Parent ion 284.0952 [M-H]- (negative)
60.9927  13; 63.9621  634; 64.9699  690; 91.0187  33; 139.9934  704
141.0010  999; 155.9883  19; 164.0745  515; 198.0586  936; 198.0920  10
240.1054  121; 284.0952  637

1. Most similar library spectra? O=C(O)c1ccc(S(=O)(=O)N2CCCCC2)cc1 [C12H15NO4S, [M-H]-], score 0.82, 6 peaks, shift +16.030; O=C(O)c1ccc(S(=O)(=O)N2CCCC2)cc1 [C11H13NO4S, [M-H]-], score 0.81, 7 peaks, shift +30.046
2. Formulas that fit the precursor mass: C8H20ClN5O2S (-0.5 ppm), C13H19NO4S (-3.5 ppm), C13H16FNO5 (+4.3 ppm); 14 CHNOPSFCl formulas within 5 ppm
3. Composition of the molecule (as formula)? C13H19NO4S
4. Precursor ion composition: C13H18NO4S-
5. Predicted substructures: carboxylic acid; sulfonamide; benzene ring
6. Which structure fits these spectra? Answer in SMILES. CCCN(CCC)S(=O)(=O)c1ccc(C(=O)O)cc1
7. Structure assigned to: probenecid
8. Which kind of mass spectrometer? Orbitrap ID-X
9. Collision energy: NCE 20/30/60 merged
